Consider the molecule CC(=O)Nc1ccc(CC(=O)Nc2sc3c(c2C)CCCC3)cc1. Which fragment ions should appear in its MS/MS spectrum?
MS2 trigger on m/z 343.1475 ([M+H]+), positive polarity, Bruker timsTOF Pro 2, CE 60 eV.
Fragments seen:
M/Z       Abund
-------------------
106.0660  94
107.0740  100
117.0707  9
125.0299  5
126.0379  12
134.0971  26
135.1051  94
151.0582  34
153.0613  10
168.0851  55
